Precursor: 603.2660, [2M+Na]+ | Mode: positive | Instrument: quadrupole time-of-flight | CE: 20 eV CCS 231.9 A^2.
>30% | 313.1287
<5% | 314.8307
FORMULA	C14H18N4O3
